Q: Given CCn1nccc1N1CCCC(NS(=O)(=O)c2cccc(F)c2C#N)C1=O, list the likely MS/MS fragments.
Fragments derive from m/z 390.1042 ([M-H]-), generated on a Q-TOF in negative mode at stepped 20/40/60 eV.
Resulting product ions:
abundant [>30%] at m/z 390.104.
less abundant [5-30%] at m/z 82.041	120.026	135.037	175.068	203.063.
low abundance [<5%] at m/z 183.988	326.143.
Collision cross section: 183.1
